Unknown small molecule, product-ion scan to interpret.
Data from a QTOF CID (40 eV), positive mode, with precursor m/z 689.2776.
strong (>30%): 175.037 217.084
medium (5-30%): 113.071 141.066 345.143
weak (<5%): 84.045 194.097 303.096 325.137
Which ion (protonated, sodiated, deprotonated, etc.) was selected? [2M+H]+. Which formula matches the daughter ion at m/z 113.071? C5H9N2O+. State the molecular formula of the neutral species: C16H19F3N2O3. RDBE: 7. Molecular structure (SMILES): c1(C(F)(F)F)cc(OC(C)C)ccc1CNC(=O)C1CCC(=O)N1. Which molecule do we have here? 5-oxo-N-{[4-(propan-2-yloxy)-2-(trifluoromethyl)phenyl]methyl}pyrrolidine-2-carboxamide.
